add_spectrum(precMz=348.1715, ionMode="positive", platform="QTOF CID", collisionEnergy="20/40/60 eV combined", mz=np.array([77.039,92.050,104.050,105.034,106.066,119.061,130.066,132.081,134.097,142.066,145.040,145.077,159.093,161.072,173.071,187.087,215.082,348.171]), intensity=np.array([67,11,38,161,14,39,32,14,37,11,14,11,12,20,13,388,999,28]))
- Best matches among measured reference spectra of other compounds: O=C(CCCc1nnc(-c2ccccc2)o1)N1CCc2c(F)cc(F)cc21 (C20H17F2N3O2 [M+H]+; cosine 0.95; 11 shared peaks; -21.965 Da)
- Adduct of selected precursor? [M+H]+
- Suggest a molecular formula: C21H21N3O2
- Neutral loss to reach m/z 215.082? C9H11N
- Structure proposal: CC1CN(C(=O)CCCc2nnc(-c3ccccc3)o2)c2ccccc21
